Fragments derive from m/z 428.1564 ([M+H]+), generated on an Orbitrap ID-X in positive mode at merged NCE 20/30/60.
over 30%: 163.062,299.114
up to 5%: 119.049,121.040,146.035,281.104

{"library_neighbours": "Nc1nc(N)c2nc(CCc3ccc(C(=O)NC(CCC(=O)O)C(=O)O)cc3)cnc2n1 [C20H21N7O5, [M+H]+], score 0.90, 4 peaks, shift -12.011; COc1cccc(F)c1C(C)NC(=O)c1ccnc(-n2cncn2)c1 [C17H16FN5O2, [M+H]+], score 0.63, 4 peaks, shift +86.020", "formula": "C20H21N5O6", "fragments": "163.062 C7H7N4O+, 119.049 C8H7O+", "class": "Carboxylic acids and derivatives / Amino acids, peptides, and analogues", "name": "(2S)-2-[[4-[2-(4-hydroxy-2-imino-1,7-dihydropyrrolo[2,3-d]pyrimidin-5-yl)ethyl]benzoyl]amino]pentanedioic acid", "smiles": "C(Cc1c[nH]c2[nH]c(N)nc(=O)c12)c1ccc(C(=O)NC(CCC(=O)O)C(=O)O)cc1"}
